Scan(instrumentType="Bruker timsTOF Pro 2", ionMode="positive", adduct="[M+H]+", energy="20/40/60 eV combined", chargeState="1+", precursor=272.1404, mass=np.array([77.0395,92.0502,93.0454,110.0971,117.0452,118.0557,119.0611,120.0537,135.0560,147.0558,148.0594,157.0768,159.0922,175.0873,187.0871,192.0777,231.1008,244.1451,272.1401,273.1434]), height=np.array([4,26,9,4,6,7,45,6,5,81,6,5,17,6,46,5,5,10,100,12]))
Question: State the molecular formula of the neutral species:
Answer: C15H17N3O2
Question: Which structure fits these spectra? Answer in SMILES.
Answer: C=CCN(CC=C)C(=O)Cn1ccc(-c2ccco2)n1
